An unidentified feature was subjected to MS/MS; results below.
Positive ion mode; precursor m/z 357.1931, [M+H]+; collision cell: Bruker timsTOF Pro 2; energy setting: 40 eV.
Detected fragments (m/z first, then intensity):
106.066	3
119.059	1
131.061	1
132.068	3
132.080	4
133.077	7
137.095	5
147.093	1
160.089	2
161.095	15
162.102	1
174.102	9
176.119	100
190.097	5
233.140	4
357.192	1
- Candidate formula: C19H24N4O3
- Structure, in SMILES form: COc1ccccc1OCC(=O)N1CCCC1c1ccc(N(C)C)nn1
